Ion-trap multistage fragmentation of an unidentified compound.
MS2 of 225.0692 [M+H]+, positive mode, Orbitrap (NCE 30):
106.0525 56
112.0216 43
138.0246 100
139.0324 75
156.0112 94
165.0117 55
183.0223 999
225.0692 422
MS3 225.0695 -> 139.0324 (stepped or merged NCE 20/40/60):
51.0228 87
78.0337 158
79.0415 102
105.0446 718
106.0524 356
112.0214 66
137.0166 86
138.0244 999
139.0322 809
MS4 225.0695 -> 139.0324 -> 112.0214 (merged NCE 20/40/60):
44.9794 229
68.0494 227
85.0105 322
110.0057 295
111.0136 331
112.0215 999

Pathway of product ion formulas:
C10H13N2O2S+ -(C4H6O2)-> C6H7N2S+ -(CHN)-> C5H6NS+
{"formula": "C10H12N2O2S", "smiles": "CC(C)c1nn(C)c2sc(C(=O)O)cc12", "name": "1-methyl-3-(propan-2-yl)-1H-thieno[2,3-c]pyrazole-5-carboxylic acid"}
